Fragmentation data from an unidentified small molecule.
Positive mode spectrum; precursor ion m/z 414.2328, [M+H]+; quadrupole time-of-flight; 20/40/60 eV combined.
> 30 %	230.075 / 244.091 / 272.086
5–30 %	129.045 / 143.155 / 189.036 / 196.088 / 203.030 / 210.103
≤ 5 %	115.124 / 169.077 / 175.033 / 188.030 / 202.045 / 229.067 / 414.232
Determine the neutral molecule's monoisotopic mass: 413.2249
What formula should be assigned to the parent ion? C22H32N5OS+
Top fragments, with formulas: 272.086 C14H14N3OS+, 244.091 C13H14N3S+, 230.075 C12H12N3S+, 196.088 C12H10N3+, 143.155 C8H19N2+
Determine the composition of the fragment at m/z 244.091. C13H14N3S+
Identify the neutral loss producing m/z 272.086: C8H18N2
Which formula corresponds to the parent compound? C22H31N5OS
Degrees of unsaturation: 10
Functional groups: amide, tertiary amine, aniline nitrogen, thioether, benzene ring, pyrrolidine
Annotated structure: C1C(N(CC)CC)CCN1C(=O)CSc1nc2ccccc2nc1N1CCCC1
Which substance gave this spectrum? 1-[3-(diethylamino)pyrrolidin-1-yl]-2-{[3-(pyrrolidin-1-yl)quinoxalin-2-yl]sulfanyl}ethan-1-one
